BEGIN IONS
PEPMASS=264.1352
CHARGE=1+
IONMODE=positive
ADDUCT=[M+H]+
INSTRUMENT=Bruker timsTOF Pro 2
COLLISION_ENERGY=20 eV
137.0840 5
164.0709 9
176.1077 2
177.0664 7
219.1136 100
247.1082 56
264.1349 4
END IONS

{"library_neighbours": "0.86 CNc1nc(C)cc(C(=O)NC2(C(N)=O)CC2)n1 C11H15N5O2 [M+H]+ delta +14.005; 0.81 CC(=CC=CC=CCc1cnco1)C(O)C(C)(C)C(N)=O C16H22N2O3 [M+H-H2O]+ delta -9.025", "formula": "C13H17N3O3", "name": "N-(1-carbamoylcyclopropyl)-2-hydroxy-6-(propan-2-yl)pyridine-4-carboxamide", "smiles": "CC(C)c1cc(C(=O)NC2(C(N)=O)CC2)cc(O)n1"}
